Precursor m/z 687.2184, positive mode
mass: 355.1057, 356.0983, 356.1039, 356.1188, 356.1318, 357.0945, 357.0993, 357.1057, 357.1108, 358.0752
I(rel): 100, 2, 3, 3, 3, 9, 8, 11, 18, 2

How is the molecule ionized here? [2M+Na]+
Neutral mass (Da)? 332.1152
What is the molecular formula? C15H17ClN6O
Which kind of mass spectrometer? Bruker timsTOF Pro 2
CE: 20 eV
